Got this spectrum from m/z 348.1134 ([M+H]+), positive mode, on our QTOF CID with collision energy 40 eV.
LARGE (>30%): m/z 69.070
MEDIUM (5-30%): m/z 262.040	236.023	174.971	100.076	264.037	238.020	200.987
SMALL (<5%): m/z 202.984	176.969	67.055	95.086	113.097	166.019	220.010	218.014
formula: C16H23Cl2NO3
smiles: CC1CC(NCC(O)COc2cccc(Cl)c2Cl)CC(C)O1
